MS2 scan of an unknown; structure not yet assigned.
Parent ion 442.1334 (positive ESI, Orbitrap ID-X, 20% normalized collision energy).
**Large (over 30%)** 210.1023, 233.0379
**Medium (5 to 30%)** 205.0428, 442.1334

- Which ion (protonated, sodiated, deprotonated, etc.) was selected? [M+H]+
- Candidate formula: C24H19N5O2S
- Structure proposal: CC(C(=O)Nc1ccccc1-c1cn2ccccc2n1)n1nc(-c2cccs2)ccc1=O
